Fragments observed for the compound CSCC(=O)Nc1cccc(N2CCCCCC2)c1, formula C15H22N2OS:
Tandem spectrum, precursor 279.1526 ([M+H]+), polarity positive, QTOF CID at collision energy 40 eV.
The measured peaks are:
s [over 30%] at m/z 109.0764, 121.0765, 191.1549.
m [5 to 30%] at m/z 108.0687, 133.0766, 135.0918, 147.0922, 161.0714, 175.0872, 203.1554, 209.0748, 279.1523.
CCS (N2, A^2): 171.6
